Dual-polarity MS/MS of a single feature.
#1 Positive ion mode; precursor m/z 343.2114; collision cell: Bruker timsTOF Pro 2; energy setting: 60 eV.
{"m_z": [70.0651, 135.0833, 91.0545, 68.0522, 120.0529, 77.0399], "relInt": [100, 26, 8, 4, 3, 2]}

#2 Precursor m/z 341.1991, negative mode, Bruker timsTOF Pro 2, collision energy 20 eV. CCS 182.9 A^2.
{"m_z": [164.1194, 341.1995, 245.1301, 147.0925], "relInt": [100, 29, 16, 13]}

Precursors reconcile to 342.2041 from 343.2114 as [M+H]+, 342.2064 from 341.1991 as [M-H]-.
1. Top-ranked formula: C19H26N4O2
2. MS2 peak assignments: from the [M+H]+ precursor, 91.0545 C7H7+, 70.0651 C4H8N+
3. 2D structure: C1CCC(c2c(C)n[nH]c2C)N1C(=O)NCc1ccc(OC)c(C)c1
4. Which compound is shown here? 2-(3,5-dimethyl-1H-pyrazol-4-yl)-N-[(4-methoxy-3-methylphenyl)methyl]pyrrolidine-1-carboxamide
